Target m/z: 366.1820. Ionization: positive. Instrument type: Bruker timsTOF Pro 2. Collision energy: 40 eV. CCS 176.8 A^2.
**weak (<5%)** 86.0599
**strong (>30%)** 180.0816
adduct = [M+H]+
formula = C21H23N3O3
fragments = 180.0816 C13H10N+; 86.0599 C4H8NO+
smiles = NC(=O)CC1COCCN1C(=O)CCn1c2ccccc2c2ccccc21
